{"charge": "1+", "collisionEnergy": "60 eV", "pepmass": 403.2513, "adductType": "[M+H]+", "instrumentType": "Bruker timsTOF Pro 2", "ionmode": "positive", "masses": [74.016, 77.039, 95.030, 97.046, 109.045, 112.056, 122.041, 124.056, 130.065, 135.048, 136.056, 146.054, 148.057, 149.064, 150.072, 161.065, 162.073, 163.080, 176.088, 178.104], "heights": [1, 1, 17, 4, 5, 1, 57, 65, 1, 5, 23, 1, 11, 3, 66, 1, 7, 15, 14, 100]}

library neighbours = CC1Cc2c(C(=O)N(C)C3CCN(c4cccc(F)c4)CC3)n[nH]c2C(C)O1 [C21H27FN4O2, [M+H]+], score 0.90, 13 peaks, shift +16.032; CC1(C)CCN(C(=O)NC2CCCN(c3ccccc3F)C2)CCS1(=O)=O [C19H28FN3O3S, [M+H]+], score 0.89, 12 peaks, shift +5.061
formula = C22H31FN4O2
smiles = CN(C(=O)CCCc1nc(C(C)(C)C)no1)C1CCN(c2cccc(F)c2)CC1
